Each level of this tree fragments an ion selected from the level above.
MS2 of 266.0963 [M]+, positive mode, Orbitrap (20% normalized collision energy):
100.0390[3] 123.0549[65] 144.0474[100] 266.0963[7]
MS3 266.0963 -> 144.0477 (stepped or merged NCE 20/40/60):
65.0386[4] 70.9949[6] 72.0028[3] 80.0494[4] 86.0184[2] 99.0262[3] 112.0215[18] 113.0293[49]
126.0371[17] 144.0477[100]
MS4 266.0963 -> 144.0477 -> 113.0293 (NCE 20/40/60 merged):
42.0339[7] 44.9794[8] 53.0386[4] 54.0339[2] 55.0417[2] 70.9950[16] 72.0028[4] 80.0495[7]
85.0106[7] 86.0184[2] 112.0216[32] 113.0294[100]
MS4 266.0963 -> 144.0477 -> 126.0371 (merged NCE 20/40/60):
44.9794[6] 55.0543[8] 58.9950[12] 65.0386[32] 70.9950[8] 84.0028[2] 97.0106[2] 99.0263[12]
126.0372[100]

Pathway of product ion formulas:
C12H16N3O2S+ -(C6H6N2O)-> C6H10NOS+ -(CH3O)-> C5H7NS+
C12H16N3O2S+ -(C6H6N2O)-> C6H10NOS+ -(H2O)-> C6H8NS+
FORMULA	C12H16N3O2S+
SMILES	Cc1ncc(C[n+]2csc(CCO)c2C)c(=O)[nH]1
NAME	Oxythiamine
